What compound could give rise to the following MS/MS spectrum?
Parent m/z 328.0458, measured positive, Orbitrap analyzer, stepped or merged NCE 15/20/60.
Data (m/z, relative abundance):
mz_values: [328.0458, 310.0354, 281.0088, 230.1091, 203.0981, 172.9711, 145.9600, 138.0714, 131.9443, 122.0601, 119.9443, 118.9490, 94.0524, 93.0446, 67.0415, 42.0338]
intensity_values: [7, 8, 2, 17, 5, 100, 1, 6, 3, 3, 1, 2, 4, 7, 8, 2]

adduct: [M+H]+
neutral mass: 327.0383
precursor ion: C13H16BrFN3O+
formula: C13H15BrFN3O
smiles: Cn1ncc(Br)c1CNCC(O)c1ccccc1F
